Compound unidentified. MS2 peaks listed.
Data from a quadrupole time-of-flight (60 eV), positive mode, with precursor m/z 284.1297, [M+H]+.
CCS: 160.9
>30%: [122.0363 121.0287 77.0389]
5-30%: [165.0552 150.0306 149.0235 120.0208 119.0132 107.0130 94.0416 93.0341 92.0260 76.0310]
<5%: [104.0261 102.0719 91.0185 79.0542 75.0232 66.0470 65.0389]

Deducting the [M+H]+ adduct from the precursor gives 284.1297 - 1.0073 = 283.1224 Da.
Of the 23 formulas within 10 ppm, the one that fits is C14H18FNO4 (+1.5 ppm, RDBE 6).
Going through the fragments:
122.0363 C7H6O2+, loss of C7H13FNO2
121.0287 C7H5O2+, loss of C7H14FNO2
107.0130 C6H3O2+, loss of C8H16FNO2
92.0260 C6H4O+, loss of C8H15FNO3
77.0389 C6H5+, loss of C8H14FNO4; phenyl
Identified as [(2S,4S)-1-(2,3-dimethoxybenzoyl)-4-fluoropyrrolidin-2-yl]methanol (C14H18FNO4); SMILES: C1(F)CC(CO)N(C(=O)c2cccc(OC)c2OC)C1
